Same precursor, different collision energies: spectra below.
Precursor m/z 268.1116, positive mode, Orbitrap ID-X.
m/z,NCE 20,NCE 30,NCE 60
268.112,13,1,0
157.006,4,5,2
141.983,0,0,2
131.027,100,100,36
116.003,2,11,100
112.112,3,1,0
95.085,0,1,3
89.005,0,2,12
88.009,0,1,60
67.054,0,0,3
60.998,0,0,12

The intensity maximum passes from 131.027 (C4H7N2OS+) at low energy to 116.003 (C3H4N2OS+) at high energy.
ADDUCT: [M+H]+
FRAGMENTS: 131.027 C4H7N2OS+, 116.003 C3H4N2OS+, 88.009 C2H4N2S+
FORMULA: C12H17N3O2S
SMILES: COc1cnc(NC(=O)NCC2CC=CCC2)s1
